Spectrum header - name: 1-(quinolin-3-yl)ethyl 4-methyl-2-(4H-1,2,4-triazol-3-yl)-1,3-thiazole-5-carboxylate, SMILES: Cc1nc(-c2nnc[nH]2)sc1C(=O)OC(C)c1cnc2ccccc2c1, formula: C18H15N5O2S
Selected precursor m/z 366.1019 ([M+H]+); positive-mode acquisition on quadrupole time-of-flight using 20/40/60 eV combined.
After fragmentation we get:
112.0218 [9]
128.0502 [3]
154.0656 [4]
155.0727 [2]
156.0119 [10]
156.0814 [58]
167.0393 [7]
211.0293 [100]
213.0257 [5]
366.1022 [12]
